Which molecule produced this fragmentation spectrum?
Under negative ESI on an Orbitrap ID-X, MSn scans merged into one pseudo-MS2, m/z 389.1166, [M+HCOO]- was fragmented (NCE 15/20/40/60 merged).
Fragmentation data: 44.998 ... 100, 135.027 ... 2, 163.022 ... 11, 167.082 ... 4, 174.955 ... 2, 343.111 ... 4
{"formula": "C18H20N2O3S", "smiles": "Cc1noc(C)c1CCC(=O)NCC(c1ccsc1)c1ccco1"}
